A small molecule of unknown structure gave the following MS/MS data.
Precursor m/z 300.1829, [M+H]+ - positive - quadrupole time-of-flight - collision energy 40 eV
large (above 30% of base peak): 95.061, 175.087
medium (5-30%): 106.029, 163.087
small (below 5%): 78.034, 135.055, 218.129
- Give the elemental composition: C16H21N5O
- Candidate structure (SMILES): Cn1ccnc1CN1CCCN(C(=O)c2ccncc2)CC1
